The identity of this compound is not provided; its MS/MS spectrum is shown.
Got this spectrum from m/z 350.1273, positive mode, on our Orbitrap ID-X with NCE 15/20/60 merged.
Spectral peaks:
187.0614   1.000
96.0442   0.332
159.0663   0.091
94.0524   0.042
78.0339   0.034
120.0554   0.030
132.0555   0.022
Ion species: [M+H]+
Best-fit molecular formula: C15H19N5O3S
Annotated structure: CCN(C(=O)c1cnn(-c2ccccn2)c1N)C1CCS(=O)(=O)C1
